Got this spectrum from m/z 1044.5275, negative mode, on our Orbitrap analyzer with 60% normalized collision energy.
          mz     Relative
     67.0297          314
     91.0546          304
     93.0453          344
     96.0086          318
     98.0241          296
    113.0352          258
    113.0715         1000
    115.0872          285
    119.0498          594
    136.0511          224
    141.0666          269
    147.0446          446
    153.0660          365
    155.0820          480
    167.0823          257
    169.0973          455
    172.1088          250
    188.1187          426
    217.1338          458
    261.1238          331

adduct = [M-H]-
neutral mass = 1045.5345
formula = C50H71N13O12
precursor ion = C50H70N13O12-
fragments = 261.1238 C14H17N2O3-; 217.1338 C13H17N2O-; 147.0446 C9H7O2-; 119.0498 C8H7O-; 98.0241 C4H4NO2-; 96.0086 C4H2NO2-; 91.0546 C7H7-; 67.0297 C3H3N2-
class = Amino acids, peptides, and analogues
name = Angiotensin ii
smiles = CCC(C)C(NC(=O)C(Cc1ccc(O)cc1)NC(=O)C(NC(=O)C(CCCN=C(N)N)NC(=O)C(N)CC(=O)O)C(C)C)C(=O)NC(Cc1cnc[nH]1)C(=O)N1CCCC1C(=O)NC(Cc1ccccc1)C(=O)O
